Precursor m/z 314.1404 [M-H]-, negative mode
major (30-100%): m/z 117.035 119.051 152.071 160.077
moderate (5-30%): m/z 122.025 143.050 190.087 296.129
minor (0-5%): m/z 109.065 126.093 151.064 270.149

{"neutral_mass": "315.1471", "formula": "C18H21NO4", "fragments": "160.077 C10H10NO-, 152.071 C8H10NO2-, 117.035 C8H5O-", "smiles": "CC(NC(=O)CC1(C(=O)O)CCCC1)c1cc2ccccc2o1", "instrument": "Bruker timsTOF Pro 2", "collision_energy": "40 eV", "ccs": "180.2"}
